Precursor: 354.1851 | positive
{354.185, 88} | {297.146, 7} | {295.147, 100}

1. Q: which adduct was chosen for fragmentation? [M+H]+
2. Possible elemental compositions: C17H27N3O3S (+1.4 ppm), C13H27N3O8 (-5.6 ppm), C16H30Cl2FN3 (-6.4 ppm), C17H24FN3O4 (+7.8 ppm); 42 CHNOPSFCl formulas within 10 ppm
3. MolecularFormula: C17H27N3O3S
4. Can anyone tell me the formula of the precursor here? C17H28N3O3S+
5. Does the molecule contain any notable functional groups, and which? amide; tertiary amine; sulfonamide; benzene ring; piperazine
6. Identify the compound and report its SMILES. CCC(C)c1ccc(S(=O)(=O)N2CCN(CCC(N)=O)CC2)cc1
7. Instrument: Bruker timsTOF Pro 2
8. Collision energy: 20 eV
9. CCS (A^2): 192.8
